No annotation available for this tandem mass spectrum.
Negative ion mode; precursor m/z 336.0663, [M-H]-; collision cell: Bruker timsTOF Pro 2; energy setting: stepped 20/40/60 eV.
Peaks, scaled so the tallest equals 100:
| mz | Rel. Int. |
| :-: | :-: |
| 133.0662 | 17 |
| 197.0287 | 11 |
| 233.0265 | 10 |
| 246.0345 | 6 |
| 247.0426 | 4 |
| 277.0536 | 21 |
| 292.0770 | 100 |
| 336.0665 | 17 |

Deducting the [M-H]- adduct from the precursor gives 336.0663 + 1.0073 = 337.0736 Da.
formula_candidates=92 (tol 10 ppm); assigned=C14H15N3O5S; error=+1.0 ppm; rdbe=9
Fragment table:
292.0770 C13H14N3O3S-, loss of carbon dioxide (CO2)
246.0345 C11H8N3O2S-, loss of C3H6O3
197.0287 C9H9O3S-, loss of C5H5N3O2
133.0662 C9H9O-, loss of C5H5N3O4S
These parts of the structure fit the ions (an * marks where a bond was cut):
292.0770 *c1c(NS(=O)(=O)c2cccc3c2OCCC3)cnn1C
197.0287 *S(=O)(=O)c1cccc2c1OCCC2
133.0662 *c1cccc2c1OCCC2
Output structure Cn1ncc(NS(=O)(=O)c2cccc3c2OCCC3)c1C(=O)O, formula C14H15N3O5S.
